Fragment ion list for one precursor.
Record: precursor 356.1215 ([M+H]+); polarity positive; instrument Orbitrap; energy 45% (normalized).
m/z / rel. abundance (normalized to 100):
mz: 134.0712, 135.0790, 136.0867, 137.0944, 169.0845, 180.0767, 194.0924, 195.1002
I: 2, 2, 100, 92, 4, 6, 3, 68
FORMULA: C16H16F3N3O3
SMILES: c1ccc(C(F)(F)F)cc1OCc1nnc2n1CC(C(=O)OC)CC2
